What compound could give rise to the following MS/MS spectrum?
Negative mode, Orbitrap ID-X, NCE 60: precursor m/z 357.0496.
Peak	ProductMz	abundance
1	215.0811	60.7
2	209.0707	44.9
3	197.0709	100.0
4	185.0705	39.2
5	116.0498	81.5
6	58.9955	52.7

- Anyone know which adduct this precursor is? [M+Cl]-
- What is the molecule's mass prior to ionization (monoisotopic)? 322.0810
- Peak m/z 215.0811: C12H11N2O2-
- Formula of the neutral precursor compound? C15H18N2O2S2
- RDBE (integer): 8
- Tentative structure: O=C(NCC1(O)CSCCSC1)c1cc2ccccc2[nH]1
